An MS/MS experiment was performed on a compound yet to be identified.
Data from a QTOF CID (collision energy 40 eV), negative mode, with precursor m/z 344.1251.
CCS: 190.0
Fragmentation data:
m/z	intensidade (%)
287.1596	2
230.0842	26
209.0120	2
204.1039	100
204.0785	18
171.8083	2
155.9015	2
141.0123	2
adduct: [M-H]-
formula: C17H19N3O5
smiles: Cc1nc(COc2ccccc2C(=O)N2CCC(C(=O)O)CC2)no1
